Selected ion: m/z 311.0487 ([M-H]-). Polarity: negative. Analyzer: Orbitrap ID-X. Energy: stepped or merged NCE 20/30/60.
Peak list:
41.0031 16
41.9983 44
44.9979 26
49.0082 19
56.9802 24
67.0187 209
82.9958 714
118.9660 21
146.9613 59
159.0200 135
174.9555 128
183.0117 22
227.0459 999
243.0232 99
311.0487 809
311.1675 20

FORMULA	C16H12N2O3S
SMILES	c1ccc(C(=O)Nc2ccc(NC(=O)c3cccs3)cc2)o1
NAME	N-{4-[(2-thienylcarbonyl)amino]phenyl}-2-furamide
